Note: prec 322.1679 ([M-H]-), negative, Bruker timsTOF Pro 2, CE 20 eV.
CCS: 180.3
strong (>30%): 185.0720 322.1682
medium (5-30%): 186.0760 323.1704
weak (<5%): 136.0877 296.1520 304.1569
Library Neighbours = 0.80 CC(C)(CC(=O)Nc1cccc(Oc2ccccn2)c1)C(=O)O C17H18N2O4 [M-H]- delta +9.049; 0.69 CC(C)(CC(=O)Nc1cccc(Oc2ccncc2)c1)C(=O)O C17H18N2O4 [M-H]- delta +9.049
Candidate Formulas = C10H23ClFN9 (+0.9 ppm), C18H21N5O (+1.8 ppm), C15H22FN5O2 (-1.8 ppm), C15H27F2NO2S (+6.6 ppm), C12H26ClN5O3 (+8.5 ppm); 22 CHNOPSFCl formulas within 10 ppm
Formula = C18H21N5O
Fragments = 185.0720 C11H9N2O-; 136.0877 C7H10N3-
Name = 7-[8-methyl-3-(propan-2-yl)-5H,6H,7H,8H-[1,2,4]triazolo[4,3-a]pyrazine-7-carbonyl]-1H-indole
Smiles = n1nc(C(C)C)n2c1C(C)N(C(=O)c1cccc3cc[nH]c13)CC2
